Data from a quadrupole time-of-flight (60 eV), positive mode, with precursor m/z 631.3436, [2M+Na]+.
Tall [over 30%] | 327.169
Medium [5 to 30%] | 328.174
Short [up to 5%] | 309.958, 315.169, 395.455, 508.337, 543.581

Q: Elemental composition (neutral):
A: C17H24N2O3
Q: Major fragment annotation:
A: 327.169 C17H24N2NaO3+
